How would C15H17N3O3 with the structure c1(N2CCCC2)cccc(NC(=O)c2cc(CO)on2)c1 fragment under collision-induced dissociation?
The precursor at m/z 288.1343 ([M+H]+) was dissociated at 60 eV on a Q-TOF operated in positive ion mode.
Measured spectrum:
m/z 77.039; intensity 8
m/z 90.034; intensity 19
m/z 91.042; intensity 7
m/z 92.050; intensity 12
m/z 93.058; intensity 13
m/z 104.050; intensity 10
m/z 119.037; intensity 39
m/z 119.061; intensity 10
m/z 120.068; intensity 20
m/z 131.062; intensity 8
m/z 133.076; intensity 9
m/z 147.055; intensity 100
m/z 159.055; intensity 15
m/z 161.108; intensity 7
m/z 162.115; intensity 11
m/z 187.087; intensity 10
CCS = 175.9
